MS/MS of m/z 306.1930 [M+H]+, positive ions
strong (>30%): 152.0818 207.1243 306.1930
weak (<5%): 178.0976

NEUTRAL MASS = 305.1852
FORMULA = C15H23N5O2
PRECURSOR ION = C15H24N5O2+
SMILES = COc1cc(N2CCN(CC(=O)N3CCCC3)CC2)ncn1
INSTRUMENT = Orbitrap ID-X
COLLISION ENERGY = NCE 20
